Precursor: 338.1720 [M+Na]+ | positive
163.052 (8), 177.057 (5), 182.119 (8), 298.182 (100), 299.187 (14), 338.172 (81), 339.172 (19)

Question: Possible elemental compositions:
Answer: C19H25NO3 (-2.1 ppm), C11H27ClFN5O2 (-3.0 ppm), C16H26FNO4 (-5.7 ppm), C15H29N3S2 (+7.9 ppm); 20 CHNOPSFCl formulas within 10 ppm
Question: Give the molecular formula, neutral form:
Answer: C19H25NO3
Question: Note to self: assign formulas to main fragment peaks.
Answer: 298.182 C19H24NO2+, 182.119 C10H16NO2+
Question: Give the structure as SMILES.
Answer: O=C(O)C1CCC(C(=O)N2CCC(Cc3ccccc3)C2)CC1
Question: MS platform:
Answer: Bruker timsTOF Pro 2
Question: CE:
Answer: 20 eV
Question: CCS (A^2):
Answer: 190.0
